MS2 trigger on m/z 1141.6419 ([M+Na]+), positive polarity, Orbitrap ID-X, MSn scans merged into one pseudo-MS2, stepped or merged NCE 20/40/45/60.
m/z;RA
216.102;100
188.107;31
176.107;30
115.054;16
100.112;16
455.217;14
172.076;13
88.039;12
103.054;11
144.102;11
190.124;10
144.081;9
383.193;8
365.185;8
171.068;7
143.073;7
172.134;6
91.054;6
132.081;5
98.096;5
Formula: C60H90N6O14
Precursor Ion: C60H90N6NaO14+
Fragments: 176.107 C11H14NO+; 144.081 C10H10N+; 143.073 C10H9N+
Rdbe: 19
Class: Organic acids and derivatives > Peptidomimetics > Depsipeptides
Smiles: c1cc(CC2OC(=O)C(CC(C)C)N(C)C(=O)C(C)OC(=O)C(CC(C)C)N(C)C(=O)C(Cc3ccc(N4CCOCC4)cc3)OC(=O)C(CC(C)C)N(C)C(=O)C(C)OC(=O)C(CC(C)C)N(C)C2=O)ccc1N1CCOCC1
Name: Emodepside
